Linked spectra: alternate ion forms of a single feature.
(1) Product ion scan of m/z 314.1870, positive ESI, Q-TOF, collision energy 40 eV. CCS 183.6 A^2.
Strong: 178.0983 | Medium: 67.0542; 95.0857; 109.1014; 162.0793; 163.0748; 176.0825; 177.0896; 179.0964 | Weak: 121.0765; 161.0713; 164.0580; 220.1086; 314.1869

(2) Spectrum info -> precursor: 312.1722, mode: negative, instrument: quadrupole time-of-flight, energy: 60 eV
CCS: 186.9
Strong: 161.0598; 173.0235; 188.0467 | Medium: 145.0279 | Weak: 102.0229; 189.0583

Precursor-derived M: 313.1797 from 314.1870 as [M+H]+, 313.1795 from 312.1722 as [M-H]-.
- Best-fit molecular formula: C18H23N3O2
- Label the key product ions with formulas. from the [M+H]+ precursor, 178.0983 C9H12N3O+, 162.0793 C9H10N2O+, 109.1014 C8H13+, 95.0857 C7H11+, 67.0542 C5H7+
- Annotation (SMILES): Cn1c(=O)n(C)c2cc(NC(=O)CC3CC4CCC3C4)ccc21
